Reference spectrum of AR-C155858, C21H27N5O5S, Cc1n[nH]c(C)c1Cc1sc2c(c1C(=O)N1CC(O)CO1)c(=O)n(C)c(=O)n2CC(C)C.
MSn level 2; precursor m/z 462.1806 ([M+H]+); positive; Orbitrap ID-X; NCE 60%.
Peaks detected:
large, above 30% of base peak: 109.0759,232.0543,250.0651,260.0494,289.0756,302.0478,317.0713
medium, 5-30%: 204.0484
